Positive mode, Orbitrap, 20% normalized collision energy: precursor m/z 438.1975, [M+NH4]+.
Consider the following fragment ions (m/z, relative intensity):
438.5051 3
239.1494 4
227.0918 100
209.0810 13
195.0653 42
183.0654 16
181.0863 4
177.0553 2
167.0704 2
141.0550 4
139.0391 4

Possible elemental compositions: C14H25ClN8O5 (+0.1 ppm), C18H28O11 (+1.2 ppm), C15H29ClN8S2 (-2.0 ppm); 91 CHNOPSFCl formulas within 5 ppm
Based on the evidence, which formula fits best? C18H28O11
Precursor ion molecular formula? C18H32NO11+
Annotate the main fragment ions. 227.0918 C11H15O5+, 209.0810 C11H13O4+, 195.0653 C10H11O4+, 183.0654 C9H11O4+, 181.0863 C10H13O3+, 141.0550 C7H9O3+, 139.0391 C7H7O3+
Which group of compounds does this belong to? Organic oxygen compounds > Organooxygen compounds > Carbohydrates and carbohydrate conjugates
Which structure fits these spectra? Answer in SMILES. O(C)C(=O)C1=COC(OC2OC(CO)C(O)C(O)C2O)C2C(C)OC(OC)CC12
Source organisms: Cornus officinalis, Sarracenia purpurea and others
